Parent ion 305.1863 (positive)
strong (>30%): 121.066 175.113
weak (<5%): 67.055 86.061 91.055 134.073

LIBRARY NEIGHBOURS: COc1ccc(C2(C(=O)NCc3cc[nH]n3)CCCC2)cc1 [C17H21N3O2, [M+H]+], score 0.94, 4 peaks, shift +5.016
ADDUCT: [M+H]+
FORMULA: C17H24N2O3
FRAGMENTS: 175.113 C12H15O+, 121.066 C8H9O+, 67.055 C5H7+
RDBE: 7
SMILES: COc1ccc(C2(C(=O)NCCNC(C)=O)CCCC2)cc1
INSTRUMENT: Bruker timsTOF Pro 2
COLLISION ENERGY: 40 eV
CCS: 175.2
